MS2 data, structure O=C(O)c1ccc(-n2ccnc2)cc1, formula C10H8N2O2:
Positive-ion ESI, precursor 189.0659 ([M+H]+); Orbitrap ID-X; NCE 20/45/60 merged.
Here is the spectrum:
MAJOR [over 30%]: 189.0659 [C10H9N2O2+], 91.0539 | MODERATE [5 to 30%]: 117.0571, 104.0492, 65.0383, 118.0649 | MINOR [up to 5%]: 42.0337, 145.0760 [C9H9N2+], 148.0393, 134.0599, 143.0604 [C9H7N2+]
